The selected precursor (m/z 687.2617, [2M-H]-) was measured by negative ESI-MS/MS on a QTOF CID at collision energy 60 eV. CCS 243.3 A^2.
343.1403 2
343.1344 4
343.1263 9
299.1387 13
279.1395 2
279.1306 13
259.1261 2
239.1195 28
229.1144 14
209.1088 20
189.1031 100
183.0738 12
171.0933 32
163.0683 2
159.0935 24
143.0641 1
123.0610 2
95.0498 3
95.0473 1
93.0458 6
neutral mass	344.1348
formula	C16H19F3N2O3
fragments	239.1195 C15H15N2O-; 209.1088 C14H13N2-; 189.1031 C11H13N2O-; 183.0738 C9H9F2N2-; 171.0933 C11H11N2-
smiles	O=C(O)c1cccnc1N1CCC(C(F)(F)F)C2(CCOCC2)C1
